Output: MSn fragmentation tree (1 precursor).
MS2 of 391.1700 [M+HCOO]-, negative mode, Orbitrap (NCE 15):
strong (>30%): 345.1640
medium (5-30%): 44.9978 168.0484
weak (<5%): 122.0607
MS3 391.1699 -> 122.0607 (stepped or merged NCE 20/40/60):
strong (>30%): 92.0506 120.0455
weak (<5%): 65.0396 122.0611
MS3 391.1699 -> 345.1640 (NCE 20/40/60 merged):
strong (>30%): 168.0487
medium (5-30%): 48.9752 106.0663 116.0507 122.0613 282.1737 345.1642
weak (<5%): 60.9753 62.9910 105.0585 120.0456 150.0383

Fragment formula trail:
C20H27N2O4S- -(C13H19NO3S)-> C7H8NO-
C20H27N2O4S- -(CH2O2)-> C19H25N2O2S-
Which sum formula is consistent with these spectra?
C19H26N2O2S
Structure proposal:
C12CCCC1C1CC(NC(=O)Nc3ccccc3C[S+](C)[O-])C2C1
